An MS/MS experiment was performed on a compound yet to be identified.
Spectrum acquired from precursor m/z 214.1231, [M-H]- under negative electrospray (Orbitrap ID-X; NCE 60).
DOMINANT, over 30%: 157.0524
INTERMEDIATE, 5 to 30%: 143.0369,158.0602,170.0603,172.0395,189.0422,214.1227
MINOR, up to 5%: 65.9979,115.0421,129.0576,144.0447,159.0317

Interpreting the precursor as [M-H]- gives M = 214.1231 + 1.0073, i.e. 215.1304 Da.
Exam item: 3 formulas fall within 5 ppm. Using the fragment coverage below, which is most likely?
C14H17NO -3.0 ppm, 80%
C9H17F4N +3.1 ppm, 0%
C7H14FN7 +4.2 ppm, 4%
Formula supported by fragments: C14H17NO, -3.0 ppm, RDBE 7.
Here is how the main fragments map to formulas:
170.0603 C11H8NO-, loss of C3H8
158.0602 C10H8NO-, loss of butene (C4H8)
157.0524 C10H7NO-, loss of C4H9
144.0447 C9H6NO-, loss of C5H10
143.0369 C9H5NO-, loss of C5H11
129.0576 C9H7N-, loss of C5H9O
115.0421 C8H5N-, loss of C6H11O
Substructures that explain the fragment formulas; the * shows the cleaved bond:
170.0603 *CCc1cc(=O)c2ccccc2[nH]1
158.0602 *Cc1cc(=O)c2ccccc2[nH]1
157.0524 *Cc1cc(=O)c2ccccc2[nH]1
144.0447 *c1cc(=O)c2ccccc2[nH]1
We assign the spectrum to 2-Pentyl-1H-quinolin-4-one, formula C14H17NO, SMILES CCCCCc1cc(=O)c2ccccc2[nH]1.
